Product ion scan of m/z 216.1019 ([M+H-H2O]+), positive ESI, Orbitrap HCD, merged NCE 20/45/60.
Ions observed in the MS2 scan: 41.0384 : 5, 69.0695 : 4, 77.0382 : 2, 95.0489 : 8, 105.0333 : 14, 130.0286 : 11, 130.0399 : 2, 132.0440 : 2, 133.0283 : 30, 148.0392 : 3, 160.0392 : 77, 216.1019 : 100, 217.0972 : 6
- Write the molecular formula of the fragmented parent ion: C13H14NO2+
- Fragment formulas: 160.0392 C9H6NO2+, 133.0283 C8H5O2+, 130.0286 C8H4NO+, 105.0333 C7H5O+, 95.0489 C6H7O+
- Which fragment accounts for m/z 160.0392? C9H6NO2+
- Neutral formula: C13H15NO3
- Unsaturation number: 7
- Identify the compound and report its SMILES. O=C(O)c1ccccc1C(=O)N1CCCCC1
